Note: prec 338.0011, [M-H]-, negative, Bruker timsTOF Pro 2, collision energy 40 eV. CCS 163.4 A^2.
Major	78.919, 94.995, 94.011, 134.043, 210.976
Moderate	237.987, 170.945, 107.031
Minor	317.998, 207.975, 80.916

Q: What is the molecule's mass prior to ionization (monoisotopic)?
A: 339.0082
Q: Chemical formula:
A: C12H13BrF3NO2
Q: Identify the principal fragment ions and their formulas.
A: 134.043 C5H6F2NO-, 94.011 C2H2F2NO-, 78.919 Br-
Q: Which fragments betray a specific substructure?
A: 78.919 = bromide
Q: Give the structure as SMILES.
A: O=C(NCC(CO)Cc1cc(Br)ccc1F)C(F)F
